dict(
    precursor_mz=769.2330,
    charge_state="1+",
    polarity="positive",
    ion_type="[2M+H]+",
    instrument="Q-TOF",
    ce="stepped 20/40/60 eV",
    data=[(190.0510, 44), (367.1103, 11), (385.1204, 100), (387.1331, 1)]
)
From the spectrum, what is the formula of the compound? C20H17FN2O5. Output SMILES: CC1Oc2c(cccc2C(=O)N2CCc3c(F)ccc(C(=O)O)c3C2)NC1=O.
